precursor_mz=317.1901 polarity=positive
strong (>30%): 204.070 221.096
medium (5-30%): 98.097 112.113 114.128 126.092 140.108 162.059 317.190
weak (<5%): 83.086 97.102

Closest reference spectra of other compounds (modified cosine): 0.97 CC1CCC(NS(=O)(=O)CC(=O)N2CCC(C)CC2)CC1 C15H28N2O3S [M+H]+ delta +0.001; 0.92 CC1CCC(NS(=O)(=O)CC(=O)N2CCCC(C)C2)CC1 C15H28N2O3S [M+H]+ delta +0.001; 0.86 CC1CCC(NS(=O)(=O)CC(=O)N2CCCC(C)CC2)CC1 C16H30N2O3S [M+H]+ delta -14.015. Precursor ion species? [M+H]+. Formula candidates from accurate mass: C23H24O (+0.3 ppm), C15H25F5O (+0.8 ppm), C15H28N2O3S (+2.4 ppm); 21 CHNOPSFCl formulas within 10 ppm. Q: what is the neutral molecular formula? C15H28N2O3S. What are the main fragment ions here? 221.096 C8H17N2O3S+, 204.070 C8H14NO3S+, 126.092 C7H12NO+, 112.113 C7H14N+, 98.097 C6H12N+. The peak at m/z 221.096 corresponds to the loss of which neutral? C7H12. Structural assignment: CC1CCC(NS(=O)(=O)CC(=O)N2CCCCCC2)CC1. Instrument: Bruker timsTOF Pro 2. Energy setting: 20/40/60 eV combined. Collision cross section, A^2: 176.4.
